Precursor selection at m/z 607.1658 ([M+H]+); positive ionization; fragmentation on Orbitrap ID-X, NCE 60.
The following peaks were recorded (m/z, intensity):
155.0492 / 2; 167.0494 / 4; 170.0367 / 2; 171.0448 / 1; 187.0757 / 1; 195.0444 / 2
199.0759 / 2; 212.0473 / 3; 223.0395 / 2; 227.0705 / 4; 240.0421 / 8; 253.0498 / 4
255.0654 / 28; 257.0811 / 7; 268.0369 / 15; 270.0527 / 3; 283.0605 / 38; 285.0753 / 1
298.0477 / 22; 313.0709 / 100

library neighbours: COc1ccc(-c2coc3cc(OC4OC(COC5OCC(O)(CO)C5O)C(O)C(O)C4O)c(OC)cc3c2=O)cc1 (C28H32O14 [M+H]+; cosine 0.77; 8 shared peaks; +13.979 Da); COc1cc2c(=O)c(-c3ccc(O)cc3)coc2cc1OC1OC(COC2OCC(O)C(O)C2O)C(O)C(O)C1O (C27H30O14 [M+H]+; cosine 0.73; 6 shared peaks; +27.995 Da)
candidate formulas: C28H30O15 (+0.1 ppm), C18H28ClF4N10O5P (-3.5 ppm), C21H26F3N8O8P (+3.6 ppm), C23H35F4N2O6PS2 (-4.1 ppm); 479 CHNOPSFCl formulas within 5 ppm
formula: C28H30O15
precursor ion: C28H31O15+
fragments: 313.0709 C17H13O6+; 298.0477 C16H10O6+; 283.0605 C16H11O5+; 268.0369 C15H8O5+; 255.0654 C15H11O4+
rdbe: 14
class: Isoflavonoid O-glycosides
smiles: c1(OC2OC(COC3OCC(O)(CO)C3O)C(O)C(O)C2O)cc2occ(-c3ccc4c(c3)OCO4)c(=O)c2cc1OC
